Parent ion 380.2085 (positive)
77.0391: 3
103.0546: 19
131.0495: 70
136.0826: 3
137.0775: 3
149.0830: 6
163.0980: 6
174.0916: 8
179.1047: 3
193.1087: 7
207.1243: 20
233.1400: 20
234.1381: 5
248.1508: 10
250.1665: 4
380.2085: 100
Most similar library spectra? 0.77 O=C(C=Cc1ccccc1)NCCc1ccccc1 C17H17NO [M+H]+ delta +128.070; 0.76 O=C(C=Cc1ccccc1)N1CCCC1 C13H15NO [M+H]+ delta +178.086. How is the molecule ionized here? [M+H]+. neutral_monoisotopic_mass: 379.2008. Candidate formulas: C13H27ClFN9O (+0.3 ppm), C21H25N5O2 (+1.1 ppm), C14H30FN7S2 (+6.4 ppm), C17H31ClFN3O3 (-6.8 ppm), C15H29F4NO5 (+8.0 ppm); 43 CHNOPSFCl formulas within 10 ppm. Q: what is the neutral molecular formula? C21H25N5O2. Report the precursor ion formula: C21H26N5O2+. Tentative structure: O=C(C1Cc2ccccc21)N1CCN(c2cc(N3CCOCC3)ncn2)CC1. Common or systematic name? 4-[6-(4-{bicyclo[4.2.0]octa-1,3,5-triene-7-carbonyl}piperazin-1-yl)pyrimidin-4-yl]morpholine. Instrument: Bruker timsTOF Pro 2. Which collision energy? 20/40/60 eV combined. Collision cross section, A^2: 194.0.
